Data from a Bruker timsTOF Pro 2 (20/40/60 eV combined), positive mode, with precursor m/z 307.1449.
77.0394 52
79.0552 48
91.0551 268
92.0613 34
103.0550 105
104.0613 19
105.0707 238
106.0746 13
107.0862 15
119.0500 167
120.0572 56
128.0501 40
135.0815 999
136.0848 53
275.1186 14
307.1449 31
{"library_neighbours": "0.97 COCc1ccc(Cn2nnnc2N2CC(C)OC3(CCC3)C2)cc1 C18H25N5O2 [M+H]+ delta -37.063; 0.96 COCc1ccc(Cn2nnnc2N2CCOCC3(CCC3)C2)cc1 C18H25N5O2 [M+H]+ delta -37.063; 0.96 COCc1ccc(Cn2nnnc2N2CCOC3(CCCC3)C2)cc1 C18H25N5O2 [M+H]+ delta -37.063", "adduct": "[M+H]+", "formula": "C19H18N2O2", "diagnostic_ions": "91.0551 = benzyl/tropylium; 77.0394 = phenyl", "smiles": "COCc1ccc(CNC(=O)c2nccc3ccccc23)cc1"}
